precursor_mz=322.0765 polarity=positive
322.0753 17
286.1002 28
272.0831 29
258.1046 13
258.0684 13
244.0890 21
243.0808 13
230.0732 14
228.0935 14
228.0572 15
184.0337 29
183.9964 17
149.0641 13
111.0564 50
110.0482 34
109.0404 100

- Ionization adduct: [M+H]+
- Candidate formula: C15H13ClFN3O2
- Identify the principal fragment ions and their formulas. 286.1002 C15H13FN3O2+, 272.0831 C14H11FN3O2+, 258.1046 C14H13FN3O+, 244.0890 C13H11FN3O+, 228.0935 C13H11FN3+, 184.0337 C9H8ClFN+, 183.9964 C8H4ClFNO+, 149.0641 C9H8FN+
- Structure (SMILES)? c1cc(F)c(Cl)c2c1CCCN2C(=O)c1cncc(OC)n1
- Instrument: Bruker timsTOF Pro 2
- Collision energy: 40 eV
- Collision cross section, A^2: 167.4
